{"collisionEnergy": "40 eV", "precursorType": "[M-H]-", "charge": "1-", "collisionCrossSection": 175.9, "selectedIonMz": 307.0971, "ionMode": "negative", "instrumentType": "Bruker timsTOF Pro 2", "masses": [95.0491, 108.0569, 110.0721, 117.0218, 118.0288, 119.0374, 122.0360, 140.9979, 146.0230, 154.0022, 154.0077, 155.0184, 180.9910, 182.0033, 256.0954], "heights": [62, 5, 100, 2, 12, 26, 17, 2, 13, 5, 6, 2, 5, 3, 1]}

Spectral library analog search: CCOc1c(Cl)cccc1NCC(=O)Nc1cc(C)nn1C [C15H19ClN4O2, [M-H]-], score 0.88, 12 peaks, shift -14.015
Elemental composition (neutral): C14H17ClN4O2
The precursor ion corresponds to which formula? C14H16ClN4O2-
Enter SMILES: COc1c(Cl)cccc1NCC(=O)Nc1cc(C)nn1C
Library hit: 2-[(3-chloro-2-methoxyphenyl)amino]-N-(1,3-dimethyl-1H-pyrazol-5-yl)acetamide
